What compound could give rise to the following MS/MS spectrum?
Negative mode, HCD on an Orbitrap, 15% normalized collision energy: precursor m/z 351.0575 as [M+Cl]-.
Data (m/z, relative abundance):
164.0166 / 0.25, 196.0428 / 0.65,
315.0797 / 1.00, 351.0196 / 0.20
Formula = C16H16N2O3S
Groups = ester; methoxy; urea; benzene ring; thiophene
Smiles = COC(=O)c1c(NC(=O)Nc2ccccc2)sc2c1CCC2
